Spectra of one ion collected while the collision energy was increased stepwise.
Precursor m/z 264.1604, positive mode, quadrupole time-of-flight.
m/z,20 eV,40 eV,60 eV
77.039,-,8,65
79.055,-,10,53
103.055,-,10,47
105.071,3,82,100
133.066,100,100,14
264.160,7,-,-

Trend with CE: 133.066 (C9H9O+) dominant early, 105.071 (C8H9+) dominant late.
ADDUCT	[M+H]+
FORMULA	C15H21NO3
SMILES	c1(C)cc(C(=O)N2CCOC(COC)C2)ccc1C
